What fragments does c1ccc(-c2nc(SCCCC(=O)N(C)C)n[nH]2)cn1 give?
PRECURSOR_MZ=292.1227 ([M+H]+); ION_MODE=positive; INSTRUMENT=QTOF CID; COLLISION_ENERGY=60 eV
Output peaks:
72.0459 100
105.0457 8
114.0922 59
118.0539 8
124.0225 7
179.0387 7
Ion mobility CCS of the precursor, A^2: 174.4
